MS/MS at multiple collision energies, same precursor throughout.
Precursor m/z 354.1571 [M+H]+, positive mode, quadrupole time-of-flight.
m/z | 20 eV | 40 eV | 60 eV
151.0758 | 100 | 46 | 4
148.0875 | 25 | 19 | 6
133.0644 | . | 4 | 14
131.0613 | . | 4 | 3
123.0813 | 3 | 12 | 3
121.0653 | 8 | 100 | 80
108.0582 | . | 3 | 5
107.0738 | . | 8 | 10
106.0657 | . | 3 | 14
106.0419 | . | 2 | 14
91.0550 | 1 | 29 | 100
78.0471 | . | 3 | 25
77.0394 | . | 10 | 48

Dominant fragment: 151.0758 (C9H11O2+) at low energy, 91.0550 (C7H7+) at high energy.
formula: C18H19N5O3
smiles: COc1ccc(OC)c(CC(=O)Nc2ccc(C)c(-n3cnnn3)c2)c1
